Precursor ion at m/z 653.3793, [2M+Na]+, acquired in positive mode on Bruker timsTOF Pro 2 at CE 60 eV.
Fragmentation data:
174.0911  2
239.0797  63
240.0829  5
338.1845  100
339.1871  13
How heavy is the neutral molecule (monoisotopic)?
315.1947
Predicted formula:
C18H25N3O2
Canonical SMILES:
N(CC)(CC(=C)C)C(=O)NCCN1CCc2ccccc2C1=O
